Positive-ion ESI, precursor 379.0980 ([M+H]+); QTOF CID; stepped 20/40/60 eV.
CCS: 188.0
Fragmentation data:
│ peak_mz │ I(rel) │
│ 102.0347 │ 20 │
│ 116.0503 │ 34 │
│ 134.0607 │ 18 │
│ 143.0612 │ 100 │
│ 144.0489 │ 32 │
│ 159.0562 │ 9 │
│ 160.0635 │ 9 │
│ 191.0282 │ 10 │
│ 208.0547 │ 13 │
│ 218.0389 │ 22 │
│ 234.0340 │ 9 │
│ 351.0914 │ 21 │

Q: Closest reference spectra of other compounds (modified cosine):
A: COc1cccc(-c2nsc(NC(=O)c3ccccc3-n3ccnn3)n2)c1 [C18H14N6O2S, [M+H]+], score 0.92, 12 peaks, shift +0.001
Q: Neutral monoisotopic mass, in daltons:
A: 378.0899
Q: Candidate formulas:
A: C19H20Cl2N2O2 (+1.4 ppm), C18H14N6O2S (+2.2 ppm), C12H22ClF2N2O5P (-4.1 ppm), C13H20FN4O4PS (-5.2 ppm); 163 CHNOPSFCl formulas within 10 ppm
Q: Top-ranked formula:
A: C18H14N6O2S
Q: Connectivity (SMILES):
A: COc1ccc(-c2nsc(NC(=O)c3ccccc3-n3ccnn3)n2)cc1
Q: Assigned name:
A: N-[3-(4-methoxyphenyl)-1,2,4-thiadiazol-5-yl]-2-(1H-1,2,3-triazol-1-yl)benzamide
